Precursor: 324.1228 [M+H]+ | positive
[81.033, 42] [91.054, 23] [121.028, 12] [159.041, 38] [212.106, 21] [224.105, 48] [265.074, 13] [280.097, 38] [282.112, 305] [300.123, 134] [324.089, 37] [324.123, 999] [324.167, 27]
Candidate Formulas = C19H17NO4 (-0.7 ppm), C9H21ClF3N5S (-0.9 ppm), C13H18N5O3P (+2.5 ppm), C14H20F3NO2S (-3.6 ppm), C12H14F5N5 (-4.4 ppm); 28 CHNOPSFCl formulas within 5 ppm
Formula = C19H17NO4
Precursor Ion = C19H18NO4+
Smiles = O=c1cc(O)c2c(=O)n(-c3ccccc3)c3c(c2o1)CCCCC3
Name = 4-hydroxy-6-phenyl-6,7,8,9,10,11-hexahydrocyclohepta[b]pyrano[2,3-d]pyridine-2,5-dione
Instrument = Orbitrap ID-X, MSn scans merged into one pseudo-MS2
Collision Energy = merged NCE 20/30/40/60
